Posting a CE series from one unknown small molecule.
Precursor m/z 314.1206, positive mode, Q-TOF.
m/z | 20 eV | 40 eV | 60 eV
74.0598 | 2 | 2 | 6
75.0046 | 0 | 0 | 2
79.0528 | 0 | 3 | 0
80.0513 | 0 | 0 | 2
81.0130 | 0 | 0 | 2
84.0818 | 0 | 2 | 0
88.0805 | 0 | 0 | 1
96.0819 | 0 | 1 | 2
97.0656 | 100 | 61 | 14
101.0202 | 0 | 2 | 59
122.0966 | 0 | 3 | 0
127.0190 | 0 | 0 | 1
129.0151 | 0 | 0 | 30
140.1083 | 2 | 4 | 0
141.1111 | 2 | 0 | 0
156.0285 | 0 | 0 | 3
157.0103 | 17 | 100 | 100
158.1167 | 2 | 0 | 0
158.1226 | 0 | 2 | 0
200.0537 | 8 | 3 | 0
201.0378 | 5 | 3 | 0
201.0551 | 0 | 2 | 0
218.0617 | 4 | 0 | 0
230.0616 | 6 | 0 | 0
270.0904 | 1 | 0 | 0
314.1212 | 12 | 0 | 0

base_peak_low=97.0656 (C6H9O+); base_peak_high=157.0103 (C7H3F2O2+)
- Which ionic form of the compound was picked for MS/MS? [M+H]+
- Which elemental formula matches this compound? C15H17F2NO4
- Translate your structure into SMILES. CC1OCCC12CN(C(=O)c1ccc(O)c(F)c1F)CCO2
- Identified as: 2,3-difluoro-4-{1-methyl-2,6-dioxa-9-azaspiro[4.5]decane-9-carbonyl}phenol
